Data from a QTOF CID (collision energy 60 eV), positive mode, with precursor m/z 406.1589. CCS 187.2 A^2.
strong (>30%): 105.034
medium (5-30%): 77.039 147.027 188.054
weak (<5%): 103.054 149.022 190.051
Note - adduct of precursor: [M+H]+. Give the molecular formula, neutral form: C23H23N3O2S. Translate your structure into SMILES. Cc1nc(-c2ccc(CNC(=O)C3CCCN3C(=O)c3ccccc3)cc2)cs1.
